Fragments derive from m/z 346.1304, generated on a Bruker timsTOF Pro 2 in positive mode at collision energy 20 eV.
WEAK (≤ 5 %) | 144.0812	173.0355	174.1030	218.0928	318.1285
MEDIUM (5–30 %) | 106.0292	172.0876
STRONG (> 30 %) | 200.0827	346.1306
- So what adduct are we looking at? [M+H]+
- Enter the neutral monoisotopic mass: 345.1226
- Molecular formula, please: C19H15N5O2
- Label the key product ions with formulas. 200.0827 C11H10N3O+, 172.0876 C10H10N3+
- Structure, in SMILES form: CN(C(=O)c1cc(-c2cccnc2)on1)c1cc(-c2ccccc2)[nH]n1
- What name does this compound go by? N-methyl-N-(5-phenyl-1H-pyrazol-3-yl)-5-(pyridin-3-yl)-1,2-oxazole-3-carboxamide
